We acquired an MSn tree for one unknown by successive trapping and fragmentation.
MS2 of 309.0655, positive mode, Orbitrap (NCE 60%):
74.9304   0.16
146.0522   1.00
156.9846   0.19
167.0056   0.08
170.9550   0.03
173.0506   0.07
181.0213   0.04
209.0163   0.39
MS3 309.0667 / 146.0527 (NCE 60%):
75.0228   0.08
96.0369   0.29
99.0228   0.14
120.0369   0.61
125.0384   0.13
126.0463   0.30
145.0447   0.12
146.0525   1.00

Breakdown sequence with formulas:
C12H11ClFN6O+, minus C2H4ClN6O gives C10H7F+
{"adduct": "[M+H]+", "formula": "C12H10ClFN6O", "smiles": "Nc1nnnn1NCc1ccc(-c2ccc(F)c(Cl)c2)o1"}
